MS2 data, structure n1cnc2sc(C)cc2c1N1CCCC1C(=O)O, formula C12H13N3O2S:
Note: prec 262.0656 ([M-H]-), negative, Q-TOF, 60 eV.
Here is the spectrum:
81.976	70
88.019	14
105.047	27
115.029	7
116.024	5
117.045	25
117.051	6
122.006	83
130.042	21
131.060	4
142.041	5
149.008	8
149.016	20
161.017	72
162.013	32
163.033	100
164.029	87
174.013	18
175.021	79
188.026	19
Collision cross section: 161.1
